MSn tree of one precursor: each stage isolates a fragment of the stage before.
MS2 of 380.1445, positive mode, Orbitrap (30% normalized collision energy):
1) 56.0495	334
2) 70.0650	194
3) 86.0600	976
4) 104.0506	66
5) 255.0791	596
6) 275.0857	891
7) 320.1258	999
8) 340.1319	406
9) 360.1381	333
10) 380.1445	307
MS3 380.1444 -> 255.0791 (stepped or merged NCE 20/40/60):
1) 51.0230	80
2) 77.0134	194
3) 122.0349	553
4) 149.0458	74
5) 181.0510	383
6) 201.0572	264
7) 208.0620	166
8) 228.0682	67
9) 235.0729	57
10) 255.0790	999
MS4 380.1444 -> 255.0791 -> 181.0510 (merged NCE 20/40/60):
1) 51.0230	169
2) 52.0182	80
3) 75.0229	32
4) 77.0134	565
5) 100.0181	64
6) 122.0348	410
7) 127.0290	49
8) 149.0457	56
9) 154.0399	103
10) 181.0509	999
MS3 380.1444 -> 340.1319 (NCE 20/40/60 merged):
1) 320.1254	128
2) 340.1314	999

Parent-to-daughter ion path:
C16H17F3N7O+ -(C4H9F2NO)-> C12H8FN6+ -(C2H3FN2)-> C10H5N4+
C16H17F3N7O+ -(F2H2)-> C16H15FN7O+
{"adduct": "[M+H]+", "formula": "C16H16F3N7O", "smiles": "N#Cc1cnc(Nc2cc(NCC3CNCCO3)c(C(F)(F)F)cn2)cn1"}
